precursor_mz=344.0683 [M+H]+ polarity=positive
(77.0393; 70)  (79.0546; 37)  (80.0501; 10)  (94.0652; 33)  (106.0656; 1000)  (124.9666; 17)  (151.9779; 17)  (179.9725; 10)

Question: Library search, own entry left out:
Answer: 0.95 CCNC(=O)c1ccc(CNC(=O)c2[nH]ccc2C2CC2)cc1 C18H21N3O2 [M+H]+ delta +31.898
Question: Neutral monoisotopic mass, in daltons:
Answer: 343.0602
Question: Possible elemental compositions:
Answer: C14H12F3N3O2S (+2.3 ppm), C12H11F6N3S (+9.4 ppm), C8H17F3NO8P (-9.8 ppm); 102 CHNOPSFCl formulas within 10 ppm
Question: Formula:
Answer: C14H12F3N3O2S
Question: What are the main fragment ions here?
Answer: 106.0656 C7H8N+; 94.0652 C6H8N+; 79.0546 C6H7+
Question: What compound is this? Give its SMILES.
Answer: N(Cc1ccc(NC(C)=O)cc1)C(=O)c1scnc1C(F)(F)F
Question: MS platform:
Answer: Bruker timsTOF Pro 2
Question: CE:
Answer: 60 eV
Question: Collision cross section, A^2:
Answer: 175.5
